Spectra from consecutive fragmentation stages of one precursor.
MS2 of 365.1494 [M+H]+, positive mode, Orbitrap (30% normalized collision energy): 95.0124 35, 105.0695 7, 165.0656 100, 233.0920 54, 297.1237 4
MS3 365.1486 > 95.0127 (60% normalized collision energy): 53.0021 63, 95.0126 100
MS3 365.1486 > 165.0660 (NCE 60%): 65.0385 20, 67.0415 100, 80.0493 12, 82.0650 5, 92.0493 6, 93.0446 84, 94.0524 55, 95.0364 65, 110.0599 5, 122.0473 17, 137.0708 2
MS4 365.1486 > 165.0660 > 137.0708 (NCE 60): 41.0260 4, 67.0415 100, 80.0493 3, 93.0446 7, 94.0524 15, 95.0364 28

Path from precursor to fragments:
C21H21N2O4+ -(C16H18N2O2)-> C5H3O2+
C21H21N2O4+ -(C13H12O2)-> C8H9N2O2+ -(CO)-> C7H9N2O+
{"formula": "C21H20N2O4", "smiles": "COc1ccc(NC(=O)CCc2ccccc2)cc1NC(=O)c1ccco1"}
